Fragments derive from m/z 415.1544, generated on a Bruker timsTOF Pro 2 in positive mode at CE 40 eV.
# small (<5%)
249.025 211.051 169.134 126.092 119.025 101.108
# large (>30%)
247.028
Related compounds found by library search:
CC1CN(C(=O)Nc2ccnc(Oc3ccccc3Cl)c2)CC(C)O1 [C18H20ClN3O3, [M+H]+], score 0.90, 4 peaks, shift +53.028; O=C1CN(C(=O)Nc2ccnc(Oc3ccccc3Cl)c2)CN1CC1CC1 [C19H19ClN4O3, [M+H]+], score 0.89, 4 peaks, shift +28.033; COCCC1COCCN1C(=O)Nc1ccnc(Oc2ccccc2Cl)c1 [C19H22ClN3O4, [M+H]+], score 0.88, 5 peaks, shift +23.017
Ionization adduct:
[M+H]+
Formula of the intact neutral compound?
C21H23ClN4O3
Main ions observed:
247.028 C12H8ClN2O2+, 211.051 C12H7N2O2+, 169.134 C9H17N2O+
Neutral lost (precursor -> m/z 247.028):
C9H16N2O
Calculate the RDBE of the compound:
12
Structure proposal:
c1cnc(Oc2ccccc2Cl)cc1NC(=O)N1CCCN(C(=O)C2CC2)CC1
What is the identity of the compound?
N-[2-(2-chlorophenoxy)pyridin-4-yl]-4-cyclopropanecarbonyl-1,4-diazepane-1-carboxamide
